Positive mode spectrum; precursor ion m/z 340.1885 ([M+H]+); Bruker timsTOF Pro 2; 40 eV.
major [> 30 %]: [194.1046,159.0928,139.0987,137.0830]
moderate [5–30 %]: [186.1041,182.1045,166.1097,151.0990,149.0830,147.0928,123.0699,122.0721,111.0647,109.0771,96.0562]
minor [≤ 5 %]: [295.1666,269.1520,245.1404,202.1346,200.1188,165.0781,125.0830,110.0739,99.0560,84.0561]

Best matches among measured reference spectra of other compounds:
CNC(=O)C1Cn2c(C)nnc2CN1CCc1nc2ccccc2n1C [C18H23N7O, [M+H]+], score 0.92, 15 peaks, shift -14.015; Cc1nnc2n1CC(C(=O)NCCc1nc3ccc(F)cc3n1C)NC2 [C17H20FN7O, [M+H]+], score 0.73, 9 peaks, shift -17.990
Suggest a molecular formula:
C17H21N7O
Substructures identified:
amide, tertiary amine, benzene ring, imidazole
Best-matching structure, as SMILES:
Cc1nnc2n1CC(C(N)=O)N(CCc1nc3ccccc3n1C)C2
